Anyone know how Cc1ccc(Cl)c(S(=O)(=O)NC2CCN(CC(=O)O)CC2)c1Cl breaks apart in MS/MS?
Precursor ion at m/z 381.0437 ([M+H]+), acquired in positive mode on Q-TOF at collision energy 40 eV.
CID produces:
#m/z  norm. int.  label
69.069  2  C5H9+
70.065  3  C4H8N+
82.065  5  C5H8N+
83.073  12  C5H9N+
85.065  8
86.060  2  C4H8NO+
88.039  60  C3H6NO2+
96.081  55  C6H10N+
97.077  2  C5H9N2+
111.092  14  C6H11N2+
114.055  21  C5H8NO2+
114.092  31  C6H12NO+
124.075  5  C7H10NO+
142.087  100  C7H12NO2+
335.038  7  C13H17Cl2N2O2S+
Collision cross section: 178.5
